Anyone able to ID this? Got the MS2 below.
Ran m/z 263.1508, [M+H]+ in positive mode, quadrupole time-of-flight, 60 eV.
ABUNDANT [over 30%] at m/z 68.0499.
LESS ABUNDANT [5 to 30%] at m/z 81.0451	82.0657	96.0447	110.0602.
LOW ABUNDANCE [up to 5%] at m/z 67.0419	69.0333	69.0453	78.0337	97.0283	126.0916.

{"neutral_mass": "262.1430", "fragments": "110.0602 C6H8NO+; 96.0447 C5H6NO+; 82.0657 C5H8N+; 81.0451 C4H5N2+; 78.0337 C5H4N+; 68.0499 C4H6N+; 67.0419 C4H5N+", "formula": "C13H18N4O2", "rdbe": "7", "groups": "amide; pyrazole", "smiles": "Cc1noc(C)c1CC(=O)NC(C)Cn1cccn1", "name": "2-(3,5-dimethyl-1,2-oxazol-4-yl)-N-[1-(1H-pyrazol-1-yl)propan-2-yl]acetamide"}
